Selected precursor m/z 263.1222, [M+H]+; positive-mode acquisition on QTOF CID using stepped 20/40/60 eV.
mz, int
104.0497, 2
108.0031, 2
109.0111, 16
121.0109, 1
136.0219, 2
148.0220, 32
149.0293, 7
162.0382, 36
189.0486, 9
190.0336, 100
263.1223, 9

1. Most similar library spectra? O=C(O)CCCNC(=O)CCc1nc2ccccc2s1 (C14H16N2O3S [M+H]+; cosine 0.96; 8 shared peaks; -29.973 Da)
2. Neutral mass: 262.1140
3. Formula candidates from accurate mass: C12H23O2PS (-2.7 ppm), C8H17F3N2O4 (+3.4 ppm), C14H18N2OS (+3.6 ppm), C11H22N2OS2 (-9.3 ppm), C7H15FN8S (+9.5 ppm); 19 CHNOPSFCl formulas within 10 ppm
4. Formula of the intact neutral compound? C14H18N2OS
5. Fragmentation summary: 190.0336 C10H8NOS+; 189.0486 C10H9N2S+; 162.0382 C9H8NS+; 149.0293 C8H7NS+; 148.0220 C8H6NS+
6. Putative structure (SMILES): CCC(C)NC(=O)CCc1nc2ccccc2s1
7. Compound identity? 3-(1,3-benzothiazol-2-yl)-N-(butan-2-yl)propanamide
